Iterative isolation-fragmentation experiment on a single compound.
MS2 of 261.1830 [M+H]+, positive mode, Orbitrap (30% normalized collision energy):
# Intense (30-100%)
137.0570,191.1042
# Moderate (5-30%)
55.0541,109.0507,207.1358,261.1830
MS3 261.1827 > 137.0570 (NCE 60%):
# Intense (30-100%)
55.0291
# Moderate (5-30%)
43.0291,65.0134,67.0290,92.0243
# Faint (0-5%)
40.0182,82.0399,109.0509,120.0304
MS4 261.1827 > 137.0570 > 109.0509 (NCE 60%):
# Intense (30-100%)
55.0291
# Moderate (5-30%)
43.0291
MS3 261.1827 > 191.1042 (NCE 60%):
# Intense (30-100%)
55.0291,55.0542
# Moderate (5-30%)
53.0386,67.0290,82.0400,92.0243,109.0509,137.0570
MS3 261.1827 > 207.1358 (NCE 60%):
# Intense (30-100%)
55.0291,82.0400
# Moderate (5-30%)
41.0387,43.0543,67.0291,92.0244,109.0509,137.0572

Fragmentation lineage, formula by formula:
C13H21N6+ -(C9H16)-> C4H5N6+ -(N2)-> C4H5N4+
C13H21N6+ -(C5H10)-> C8H11N6+
C13H21N6+ -(C4H6)-> C9H15N6+
What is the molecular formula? C13H20N6. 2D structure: C(C1CC1)n1nnc2c(NC(CC)CC)ncnc21.
